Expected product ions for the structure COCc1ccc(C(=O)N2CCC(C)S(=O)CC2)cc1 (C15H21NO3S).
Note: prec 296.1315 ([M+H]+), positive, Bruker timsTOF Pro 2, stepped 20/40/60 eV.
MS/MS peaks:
strong (>30%): 89.0395 [C7H5+] 149.0605 [C9H9O2+]
medium (5-30%): 130.0698 [C6H12NS+] 296.1327 [C15H22NO3S+]
weak (<5%): 121.0656 [C8H9O+] 220.1341 [C13H18NO2+]
Collision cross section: 168.2
